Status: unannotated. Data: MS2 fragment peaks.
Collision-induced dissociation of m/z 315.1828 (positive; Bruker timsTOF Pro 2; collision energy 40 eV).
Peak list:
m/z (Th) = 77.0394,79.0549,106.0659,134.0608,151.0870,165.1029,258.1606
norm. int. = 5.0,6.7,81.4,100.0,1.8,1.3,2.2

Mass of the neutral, [M+H]+ basis: 315.1828 - 1.0073 = 314.1755 Da
Elemental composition C17H22N4O2 (+4.0 ppm, RDBE 9), picked from 26 formulas within 10 ppm.
Fragment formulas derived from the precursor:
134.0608 C8H8NO+, loss of C9H15N3O
106.0659 C7H8N+, loss of C10H15N3O2
79.0549 C6H7+, loss of C11H16N4O2
77.0394 C6H5+, loss of C11H18N4O2
Fragment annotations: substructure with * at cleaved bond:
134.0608 *C(=O)c1ccc(C)nc1C
106.0659 *c1ccc(C)nc1C
79.0549 *CC1CCC(*)C1
Record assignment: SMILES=Cc1ccc(C(=O)NC2CCC(Cc3nnc(C)o3)C2)c(C)n1; formula=C17H22N4O2
